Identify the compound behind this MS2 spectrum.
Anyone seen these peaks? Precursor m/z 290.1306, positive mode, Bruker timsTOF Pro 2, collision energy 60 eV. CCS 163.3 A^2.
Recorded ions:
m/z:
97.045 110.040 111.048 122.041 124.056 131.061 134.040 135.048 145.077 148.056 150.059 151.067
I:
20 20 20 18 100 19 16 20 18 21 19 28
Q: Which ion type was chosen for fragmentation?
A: [M+H]+
Q: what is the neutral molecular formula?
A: C15H16FN3O2
Q: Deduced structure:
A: Cc1cc(NC(=O)C2CCCO2)n(-c2ccccc2F)n1
